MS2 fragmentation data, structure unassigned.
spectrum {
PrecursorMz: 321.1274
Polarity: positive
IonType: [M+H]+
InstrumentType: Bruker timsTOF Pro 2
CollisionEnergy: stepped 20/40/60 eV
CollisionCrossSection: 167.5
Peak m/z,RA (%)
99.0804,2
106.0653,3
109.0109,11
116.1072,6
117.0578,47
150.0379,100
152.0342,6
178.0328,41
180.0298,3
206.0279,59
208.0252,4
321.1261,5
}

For [M+H]+ the neutral molecule weighs 321.1274 - 1.0073 = 320.1201.
Q: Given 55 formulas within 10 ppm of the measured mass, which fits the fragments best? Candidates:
C9H20N8OS2 -0.1 ppm, 83%
C16H20N2O3S +2.1 ppm, 98%
C11H21ClN6OS +4.7 ppm, 83%
C16H20N2O3S explains the most fragment signal, so it is taken as the formula (+2.1 ppm, 8 rings plus double bonds).
The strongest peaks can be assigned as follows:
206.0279 C10H8NO2S+, loss of C6H13NO
178.0328 C9H8NOS+, loss of C7H13NO2
150.0379 C8H8NS+, loss of C8H13NO3
117.0578 C8H7N+, loss of C8H14NO3S
109.0109 C6H5S+, loss of C10H16N2O3
Annotation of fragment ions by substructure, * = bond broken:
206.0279 *C(=O)CN1C(=O)CSc2ccccc21
178.0328 *CN1C(=O)CSc2ccccc21
109.0109 *Sc1ccccc1*
Compound: 2-(3-oxo-3,4-dihydro-2H-1,4-benzothiazin-4-yl)-N-[1-(oxolan-2-yl)ethyl]acetamide. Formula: C16H20N2O3S. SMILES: CC(NC(=O)CN1C(=O)CSc2ccccc21)C1CCCO1.
